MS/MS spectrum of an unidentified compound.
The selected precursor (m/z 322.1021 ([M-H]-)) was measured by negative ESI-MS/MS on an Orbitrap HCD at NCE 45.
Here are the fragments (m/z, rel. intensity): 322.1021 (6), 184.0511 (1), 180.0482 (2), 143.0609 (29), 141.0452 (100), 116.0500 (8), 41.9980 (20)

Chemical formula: C18H17N3OS
Inferred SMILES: O=C(NN=Cc1c[nH]c2ccccc12)c1csc2c1CCCC2
